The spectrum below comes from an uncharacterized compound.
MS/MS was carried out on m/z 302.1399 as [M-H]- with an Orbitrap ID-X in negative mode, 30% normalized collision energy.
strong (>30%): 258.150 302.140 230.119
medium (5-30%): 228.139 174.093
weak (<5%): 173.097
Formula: C17H21NO4
Smiles: O=C(NC1(C(=O)O)CCOCC1)c1ccc(C2CCC2)cc1
